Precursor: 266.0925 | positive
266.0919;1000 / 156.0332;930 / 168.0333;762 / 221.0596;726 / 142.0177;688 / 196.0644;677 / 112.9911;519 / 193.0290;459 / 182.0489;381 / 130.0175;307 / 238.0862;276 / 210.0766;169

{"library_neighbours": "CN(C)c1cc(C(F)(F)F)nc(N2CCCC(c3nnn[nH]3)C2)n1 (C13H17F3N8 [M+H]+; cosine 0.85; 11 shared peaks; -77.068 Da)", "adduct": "[M+H]+", "formula": "C10H12ClN7", "fragments": "196.0644 C9H11ClN3+, 168.0333 C7H7ClN3+, 156.0332 C6H7ClN3+, 142.0177 C5H5ClN3+, 112.9911 C4H2ClN2+", "name": "5-chloro-2-[3-(1H-1,2,3,4-tetrazol-5-yl)piperidin-1-yl]pyrimidine", "smiles": "Clc1cnc(N2CCCC(c3nnn[nH]3)C2)nc1", "instrument": "Bruker timsTOF Pro 2", "collision_energy": "stepped 20/40/60 eV", "ccs": "154.6"}
